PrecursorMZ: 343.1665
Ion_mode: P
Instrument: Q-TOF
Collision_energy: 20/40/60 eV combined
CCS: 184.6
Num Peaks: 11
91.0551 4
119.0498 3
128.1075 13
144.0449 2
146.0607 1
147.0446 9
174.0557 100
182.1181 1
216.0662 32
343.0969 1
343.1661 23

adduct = [M+H]+
formula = C19H22N2O4
smiles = Cc1ccc2c(c1)C(=O)N(CCC(=O)N1CCOC3CCCC31)C2=O
